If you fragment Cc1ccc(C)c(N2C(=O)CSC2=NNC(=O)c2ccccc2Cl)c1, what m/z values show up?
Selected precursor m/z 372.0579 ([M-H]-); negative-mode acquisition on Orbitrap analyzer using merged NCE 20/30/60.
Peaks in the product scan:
41.9979(56%), 57.9750(93%), 145.0759(86%), 151.0056(19%), 179.0002(31%), 210.9721(100%), 298.0733(99%)
